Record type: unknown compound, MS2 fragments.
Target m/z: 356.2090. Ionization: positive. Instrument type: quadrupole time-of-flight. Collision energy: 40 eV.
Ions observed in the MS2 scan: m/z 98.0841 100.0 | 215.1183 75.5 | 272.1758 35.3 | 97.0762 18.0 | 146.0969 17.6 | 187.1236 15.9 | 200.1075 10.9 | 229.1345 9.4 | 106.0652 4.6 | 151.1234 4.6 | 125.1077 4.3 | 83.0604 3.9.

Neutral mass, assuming [M+H]+: 356.2090 - 1.0073 = 355.2017 Da.
Only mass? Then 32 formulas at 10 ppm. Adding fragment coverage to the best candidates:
C10H27FN9O2P +2.2 ppm, 93%
C19H25N5O2 +2.5 ppm, 100%
C14H26ClN9 +4.9 ppm, 88%
Fragment-based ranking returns C19H25N5O2; error = +2.5 ppm, RDBE = 10.
What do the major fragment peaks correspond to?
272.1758 C16H22N3O+, loss of C3H4N2O
215.1183 C13H15N2O+, loss of C6H11N3O
200.1075 C13H14NO+, loss of C6H12N4O
187.1236 C12H15N2+, loss of C7H11N3O2
146.0969 C10H12N+, loss of C9H14N4O2
98.0841 C5H10N2+, loss of C14H16N3O2
97.0762 C5H9N2+, loss of C14H17N3O2
Correct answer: Cc1nnc(CN2CCN(C3CCCN(c4ccccc4)C3=O)CC2)o1 with formula C19H25N5O2
